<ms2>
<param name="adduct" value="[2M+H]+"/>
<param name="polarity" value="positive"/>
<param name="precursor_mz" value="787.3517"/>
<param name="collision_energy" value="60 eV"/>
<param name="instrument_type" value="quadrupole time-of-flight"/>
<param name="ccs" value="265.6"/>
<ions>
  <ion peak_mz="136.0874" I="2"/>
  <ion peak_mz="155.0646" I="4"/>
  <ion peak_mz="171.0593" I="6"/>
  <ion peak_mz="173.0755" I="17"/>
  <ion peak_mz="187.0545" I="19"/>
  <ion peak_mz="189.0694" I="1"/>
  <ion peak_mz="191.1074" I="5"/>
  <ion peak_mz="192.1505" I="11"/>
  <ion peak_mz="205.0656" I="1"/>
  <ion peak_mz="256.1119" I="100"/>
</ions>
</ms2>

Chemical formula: C19H27N3O4S
Structure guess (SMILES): COc1ccc(C2CCCN2S(=O)(=O)c2cn(CC(C)C)cn2)c(OC)c1
